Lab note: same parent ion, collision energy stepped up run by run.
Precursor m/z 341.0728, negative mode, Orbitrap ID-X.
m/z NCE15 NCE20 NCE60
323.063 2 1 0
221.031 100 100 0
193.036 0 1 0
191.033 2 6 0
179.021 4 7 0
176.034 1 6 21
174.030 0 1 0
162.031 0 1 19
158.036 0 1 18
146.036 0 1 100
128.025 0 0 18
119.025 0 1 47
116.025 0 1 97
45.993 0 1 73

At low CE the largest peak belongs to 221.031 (C8H5N4O4-); by high CE, 146.036 (C7H4N3O-) is largest.
{"adduct": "[M-H]-", "fragments": "221.031 C8H5N4O4-, 176.034 C7H4N4O2-, 158.036 C8H4N3O-, 146.036 C7H4N3O-, 128.025 C7H2N3-, 119.025 C6H3N2O-, 116.025 C6H2N3-, 45.993 NO2-", "formula": "C12H14N4O8", "class": "Organoheterocyclic compounds / Benzoxadiazoles", "name": "2-NBDG", "smiles": "O=CC(Nc1ccc([N+](=O)[O-])c2nonc12)C(O)C(O)C(O)CO"}
